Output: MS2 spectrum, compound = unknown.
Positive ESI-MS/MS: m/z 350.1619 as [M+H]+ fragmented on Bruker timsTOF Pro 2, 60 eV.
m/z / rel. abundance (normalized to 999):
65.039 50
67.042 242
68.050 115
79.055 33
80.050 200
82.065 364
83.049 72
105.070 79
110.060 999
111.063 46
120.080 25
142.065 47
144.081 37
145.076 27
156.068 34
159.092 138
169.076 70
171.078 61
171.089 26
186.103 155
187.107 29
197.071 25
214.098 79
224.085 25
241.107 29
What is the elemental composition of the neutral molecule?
C19H19N5O2
What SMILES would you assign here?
CCc1cnc(Cn2cnc3c(cnn3-c3cc(C)cc(C)c3)c2=O)o1
